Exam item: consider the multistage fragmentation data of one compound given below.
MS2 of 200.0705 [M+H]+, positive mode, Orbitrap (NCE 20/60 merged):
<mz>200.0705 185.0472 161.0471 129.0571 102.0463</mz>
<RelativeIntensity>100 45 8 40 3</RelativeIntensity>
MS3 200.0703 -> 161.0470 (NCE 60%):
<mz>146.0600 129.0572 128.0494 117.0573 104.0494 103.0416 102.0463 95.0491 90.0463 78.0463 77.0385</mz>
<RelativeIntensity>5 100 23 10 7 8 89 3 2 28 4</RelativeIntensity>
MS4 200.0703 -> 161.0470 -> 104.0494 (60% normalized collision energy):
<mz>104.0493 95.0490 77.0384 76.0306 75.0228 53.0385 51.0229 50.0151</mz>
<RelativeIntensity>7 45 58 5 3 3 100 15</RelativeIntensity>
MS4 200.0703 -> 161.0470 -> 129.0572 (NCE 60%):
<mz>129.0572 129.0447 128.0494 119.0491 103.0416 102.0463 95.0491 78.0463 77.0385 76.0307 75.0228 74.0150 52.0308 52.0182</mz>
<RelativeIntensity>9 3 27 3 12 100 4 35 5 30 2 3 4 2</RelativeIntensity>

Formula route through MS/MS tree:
C12H10NO2+ -(C3H3)-> C9H7NO2+ -(O2)-> C9H7N+
FORMULA	C12H9NO2
CLASS	Furanoquinolines
SMILES	COc1c2ccccc2nc2occc12
NAME	Dictamnine
